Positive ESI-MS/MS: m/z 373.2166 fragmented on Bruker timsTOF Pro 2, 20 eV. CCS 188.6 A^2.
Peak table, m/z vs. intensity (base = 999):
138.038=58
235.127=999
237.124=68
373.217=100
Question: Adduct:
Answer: [M+H]+
Question: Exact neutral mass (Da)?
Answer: 372.2096
Question: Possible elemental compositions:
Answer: C19H28N6S (-0.8 ppm), C21H31F3S (-1.4 ppm), C14H32N2O9 (-3.9 ppm), C16H34FO6P (+4.4 ppm), C12H33N6O3PS (+5.6 ppm); 55 CHNOPSFCl formulas within 10 ppm
Question: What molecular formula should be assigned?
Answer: C19H28N6S
Question: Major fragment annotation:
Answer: 235.127 C13H19N2S+; 138.038 C7H8NS+
Question: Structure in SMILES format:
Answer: c1cc(N)nc(CN(C)C2CCCN(Cc3cnc(C4CC4)s3)CC2)n1
